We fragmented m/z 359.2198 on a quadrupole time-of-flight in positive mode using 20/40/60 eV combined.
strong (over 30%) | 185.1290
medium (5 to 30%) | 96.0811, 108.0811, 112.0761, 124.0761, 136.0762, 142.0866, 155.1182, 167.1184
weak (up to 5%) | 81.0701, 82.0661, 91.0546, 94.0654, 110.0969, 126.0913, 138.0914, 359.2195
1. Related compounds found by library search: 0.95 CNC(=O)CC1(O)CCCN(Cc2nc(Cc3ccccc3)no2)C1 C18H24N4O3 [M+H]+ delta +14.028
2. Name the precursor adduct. [M+H]+
3. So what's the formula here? C18H26N6O2
4. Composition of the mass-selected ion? C18H27N6O2+
5. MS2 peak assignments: 185.1290 C9H17N2O2+, 167.1184 C9H15N2O+, 136.0762 C8H10NO+, 112.0761 C6H10NO+, 96.0811 C6H10N+
6. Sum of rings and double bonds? 9
7. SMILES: CNC(=O)CC1(O)CCCN(Cc2nnnn2-c2c(C)cccc2C)C1
